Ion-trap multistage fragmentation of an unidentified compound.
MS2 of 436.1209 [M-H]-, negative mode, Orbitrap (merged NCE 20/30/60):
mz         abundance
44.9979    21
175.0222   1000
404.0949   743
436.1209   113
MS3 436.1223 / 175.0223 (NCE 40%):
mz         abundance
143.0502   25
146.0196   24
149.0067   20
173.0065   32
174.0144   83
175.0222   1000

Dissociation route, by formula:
C24H22NO5S-, minus C14H15NO4 gives C10H7OS-
Q: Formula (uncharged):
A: C24H23NO5S
Q: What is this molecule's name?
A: Aleglitazar
Q: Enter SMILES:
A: COC(Cc1ccc(OCCc2nc(-c3ccccc3)oc2C)c2ccsc12)C(=O)O
